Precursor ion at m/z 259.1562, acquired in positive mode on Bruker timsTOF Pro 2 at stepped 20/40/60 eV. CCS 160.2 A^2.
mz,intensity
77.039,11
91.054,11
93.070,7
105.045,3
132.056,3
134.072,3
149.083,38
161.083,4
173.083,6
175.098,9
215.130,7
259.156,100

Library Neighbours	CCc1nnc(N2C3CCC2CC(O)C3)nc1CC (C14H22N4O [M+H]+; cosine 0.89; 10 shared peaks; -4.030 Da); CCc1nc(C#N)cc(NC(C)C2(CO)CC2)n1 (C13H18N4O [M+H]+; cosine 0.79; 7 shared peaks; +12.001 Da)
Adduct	[M+H]+
Candidate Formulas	C14H18N4O (+3.3 ppm), C13H23ClN2O (-3.7 ppm), C11H22N4OS (-9.7 ppm); 11 CHNOPSFCl formulas within 10 ppm
Formula	C14H18N4O
Fragments	215.130 C12H15N4+, 175.098 C9H11N4+, 149.083 C7H9N4+, 91.054 C7H7+, 77.039 C6H5+
Smiles	c1(C#N)c(N2C3CCC2CC(O)C3)nnc(C)c1C
